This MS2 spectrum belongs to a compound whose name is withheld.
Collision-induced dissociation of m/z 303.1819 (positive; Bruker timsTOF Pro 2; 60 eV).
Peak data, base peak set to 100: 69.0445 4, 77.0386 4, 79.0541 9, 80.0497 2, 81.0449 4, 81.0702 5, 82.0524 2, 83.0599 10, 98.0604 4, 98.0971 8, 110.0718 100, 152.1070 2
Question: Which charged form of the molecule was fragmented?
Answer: [M+H]+
Question: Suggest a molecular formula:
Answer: C16H22N4O2
Question: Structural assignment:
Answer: O=C(C1CCC(=O)N(c2cnn(C)c2)C1)N1CC(C2CC2)C1
